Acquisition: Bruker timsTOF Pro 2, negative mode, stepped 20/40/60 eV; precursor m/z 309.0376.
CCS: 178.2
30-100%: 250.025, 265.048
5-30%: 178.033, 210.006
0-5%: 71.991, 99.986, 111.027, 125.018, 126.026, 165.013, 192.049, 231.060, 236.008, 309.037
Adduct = [M-H]-
Formula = C13H14N2O3S2
Groups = carboxylic acid, amide, thiophene, thiazole
Smiles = Cc1cc(C(=O)NCc2nc(C(=O)O)c(C)s2)sc1C
